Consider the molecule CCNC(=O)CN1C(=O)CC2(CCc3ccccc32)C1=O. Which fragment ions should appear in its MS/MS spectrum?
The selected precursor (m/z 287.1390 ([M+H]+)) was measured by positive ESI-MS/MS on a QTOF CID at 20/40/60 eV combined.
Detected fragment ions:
>30%	128.063, 129.071, 157.066, 186.092, 214.087
5-30%	127.055, 143.086, 287.139
